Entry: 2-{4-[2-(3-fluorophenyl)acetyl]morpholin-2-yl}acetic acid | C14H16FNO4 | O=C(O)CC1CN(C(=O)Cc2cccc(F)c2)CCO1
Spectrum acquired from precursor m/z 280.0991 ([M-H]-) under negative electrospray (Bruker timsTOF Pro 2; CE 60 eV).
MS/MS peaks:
strong (>30%): 135.0255 [C8H4FO-] 109.0464 [C7H6F-] 115.0183 [C8H3O-]
medium (5-30%): 89.0393 [C7H5-]
weak (<5%): 87.0243 [C7H3-] 89.0032 65.0034 [C4HO-]
Collision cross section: 164.5
